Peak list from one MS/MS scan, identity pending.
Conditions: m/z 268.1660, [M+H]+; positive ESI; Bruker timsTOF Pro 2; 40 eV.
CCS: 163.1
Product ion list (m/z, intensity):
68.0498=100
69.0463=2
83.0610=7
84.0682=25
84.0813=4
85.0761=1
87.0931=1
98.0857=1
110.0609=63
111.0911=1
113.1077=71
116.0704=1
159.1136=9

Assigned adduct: [M+H]+. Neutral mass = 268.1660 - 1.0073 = 267.1587 Da.
Candidates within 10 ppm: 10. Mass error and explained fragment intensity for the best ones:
C13H21N3O3 +1.6 ppm, 100%
C11H23F2N3S +2.4 ppm, 75%
C7H22N7O2P +5.5 ppm, 78%
C11H18FN7 -7.7 ppm, 97%
Peak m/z 159.1136 is consistent with C7H15N2O2+, a subformula of C13H21N3O3 but not of C11H18FN7.
C13H21N3O3 (+1.6 ppm, RDBE 5) gives the best fit to the product ions.
Which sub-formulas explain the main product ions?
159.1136 C7H15N2O2+, loss of C6H7NO
113.1077 C6H13N2+, loss of C7H9NO3
110.0609 C6H8NO+, loss of C7H14N2O2
84.0813 C5H10N+, loss of C8H12N2O3
84.0682 C4H8N2+, loss of C9H14NO3
83.0610 C4H7N2+, loss of C9H15NO3
68.0498 C4H6N+, loss of C9H16N2O3
Record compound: 2-{4-[(3,5-dimethyl-1,2-oxazol-4-yl)methyl]piperazin-1-yl}propanoic acid [C13H21N3O3] Cc1noc(C)c1CN1CCN(C(C)C(=O)O)CC1
